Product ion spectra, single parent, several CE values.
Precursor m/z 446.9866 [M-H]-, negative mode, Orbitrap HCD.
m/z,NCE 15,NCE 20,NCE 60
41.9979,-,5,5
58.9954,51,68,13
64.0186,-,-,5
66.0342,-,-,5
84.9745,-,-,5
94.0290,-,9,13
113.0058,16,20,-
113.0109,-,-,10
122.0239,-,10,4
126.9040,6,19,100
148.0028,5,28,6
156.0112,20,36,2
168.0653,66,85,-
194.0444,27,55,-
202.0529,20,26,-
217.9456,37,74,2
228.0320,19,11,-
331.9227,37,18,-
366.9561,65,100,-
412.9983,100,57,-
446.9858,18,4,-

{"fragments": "228.0320 C9H10NO4S-; 217.9456 C6H5IN-; 202.0529 C8H12NO3S-; 156.0112 C6H6NO2S-; 126.9040 I-; 113.0058 C5H5OS-; 58.9954 C2H3S-", "formula": "C15H17IN2O4S", "name": "ethyl S-[1-(4-iodophenyl)-2,5-dioxopyrrolidin-3-yl]cysteinate", "smiles": "c1cc(N2C(=O)CC(SCC(N)C(=O)OCC)C2=O)ccc1I"}
